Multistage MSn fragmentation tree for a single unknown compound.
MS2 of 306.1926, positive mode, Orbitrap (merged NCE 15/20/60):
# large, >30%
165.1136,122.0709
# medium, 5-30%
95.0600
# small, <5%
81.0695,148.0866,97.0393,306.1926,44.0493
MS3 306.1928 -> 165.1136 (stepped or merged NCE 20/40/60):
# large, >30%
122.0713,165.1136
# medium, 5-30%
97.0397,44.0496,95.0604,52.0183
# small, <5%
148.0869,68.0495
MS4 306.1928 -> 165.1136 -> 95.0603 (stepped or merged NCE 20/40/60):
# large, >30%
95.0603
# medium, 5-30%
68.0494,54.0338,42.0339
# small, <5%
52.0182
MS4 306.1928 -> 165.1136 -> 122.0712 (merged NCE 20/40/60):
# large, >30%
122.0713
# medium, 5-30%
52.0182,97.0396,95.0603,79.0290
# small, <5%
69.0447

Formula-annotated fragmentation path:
C15H24N5O2+ -(C7H11NO2)-> C8H13N4+ -(C3H6N2)-> C5H7N2+
C15H24N5O2+ -(C7H11NO2)-> C8H13N4+ -(C2H5N)-> C6H8N3+
ADDUCT: [M+H]+
FORMULA: C15H23N5O2
SMILES: O=C(NC1CCC(O)CC1)N1CCN(c2cnccn2)CC1
